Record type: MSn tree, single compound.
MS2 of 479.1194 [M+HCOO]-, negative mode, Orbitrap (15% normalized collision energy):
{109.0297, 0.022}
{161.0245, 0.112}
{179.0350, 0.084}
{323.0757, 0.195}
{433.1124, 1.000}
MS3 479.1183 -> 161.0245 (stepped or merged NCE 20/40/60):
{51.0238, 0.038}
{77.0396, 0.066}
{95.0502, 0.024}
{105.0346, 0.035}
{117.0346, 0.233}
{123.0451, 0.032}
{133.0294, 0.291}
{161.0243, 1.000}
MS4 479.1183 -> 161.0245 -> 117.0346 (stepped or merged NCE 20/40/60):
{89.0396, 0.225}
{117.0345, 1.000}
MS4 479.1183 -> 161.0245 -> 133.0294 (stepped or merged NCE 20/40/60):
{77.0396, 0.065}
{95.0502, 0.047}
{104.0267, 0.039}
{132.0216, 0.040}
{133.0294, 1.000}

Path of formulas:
C22H23O12- -(C13H18O9)-> C9H5O3- -(CO2)-> C8H5O-
C22H23O12- -(C13H18O9)-> C9H5O3- -(CO)-> C8H5O2-
1. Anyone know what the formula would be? C21H22O10
2. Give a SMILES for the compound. O=C1C=CC(O)(C=CC(=O)OCC2OC(Oc3ccc(O)cc3)C(O)C(O)C2O)C=C1
3. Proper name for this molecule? Robustaside D
